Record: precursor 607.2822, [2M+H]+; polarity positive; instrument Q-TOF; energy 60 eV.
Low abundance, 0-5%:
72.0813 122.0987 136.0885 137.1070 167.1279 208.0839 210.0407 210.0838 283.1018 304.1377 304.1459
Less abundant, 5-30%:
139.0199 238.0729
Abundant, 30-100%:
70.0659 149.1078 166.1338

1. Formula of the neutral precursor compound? C16H18FN3O2
2. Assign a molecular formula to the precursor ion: C32H37F2N6O4+
3. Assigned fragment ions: 166.1338 C9H16N3+; 149.1078 C9H13N2+; 70.0659 C4H8N+
4. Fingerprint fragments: 70.0659 = pyrrolinium (proline/pyrrolidine immonium)
5. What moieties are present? amide, phenol, benzene ring, pyrrolidine, pyrazole, aryl fluoride
6. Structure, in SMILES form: Cc1c(C2CCCN2C(=O)c2c(O)cccc2F)cnn1C
